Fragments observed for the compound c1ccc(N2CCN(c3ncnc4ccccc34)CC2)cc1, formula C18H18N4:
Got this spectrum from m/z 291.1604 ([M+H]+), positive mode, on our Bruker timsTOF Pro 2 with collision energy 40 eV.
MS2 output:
# weak
158.072
# medium
291.160, 161.107, 132.081, 128.050, 120.081, 118.065, 104.050, 77.039
# strong
172.088, 145.076, 131.061
